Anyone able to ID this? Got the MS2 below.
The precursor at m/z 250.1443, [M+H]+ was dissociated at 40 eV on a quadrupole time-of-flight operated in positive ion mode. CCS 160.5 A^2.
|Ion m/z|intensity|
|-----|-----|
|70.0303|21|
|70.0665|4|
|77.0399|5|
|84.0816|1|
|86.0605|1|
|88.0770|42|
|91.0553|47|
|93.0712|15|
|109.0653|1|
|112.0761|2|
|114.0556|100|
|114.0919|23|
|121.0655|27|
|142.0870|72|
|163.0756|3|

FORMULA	C14H19NO3
SMILES	Cc1ccc(OCCC(=O)N2CCOCC2)cc1
